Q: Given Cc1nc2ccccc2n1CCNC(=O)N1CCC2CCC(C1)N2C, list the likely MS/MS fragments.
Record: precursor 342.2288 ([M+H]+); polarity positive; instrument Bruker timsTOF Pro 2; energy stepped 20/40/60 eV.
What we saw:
mz,intensity
202.098,100
210.160,42
141.139,31
342.229,23
96.081,13
133.076,9
182.129,9
98.097,5
146.085,3
124.114,2
Collision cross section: 171.1
